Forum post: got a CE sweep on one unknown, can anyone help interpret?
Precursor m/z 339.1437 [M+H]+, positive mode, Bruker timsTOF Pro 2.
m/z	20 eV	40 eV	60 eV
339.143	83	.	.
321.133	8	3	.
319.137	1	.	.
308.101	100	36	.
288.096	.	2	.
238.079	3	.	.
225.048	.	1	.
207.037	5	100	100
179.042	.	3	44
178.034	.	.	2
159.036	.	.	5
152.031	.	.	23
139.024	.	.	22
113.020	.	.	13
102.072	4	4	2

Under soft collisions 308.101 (C15H13F3N3O+) leads; under hard collisions 207.037 (C10H5F2N2O+) leads.
- Which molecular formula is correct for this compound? C16H17F3N4O
- Enter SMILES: CNCC1CC(F)CN1C(=O)c1ccn(-c2c(F)cccc2F)n1
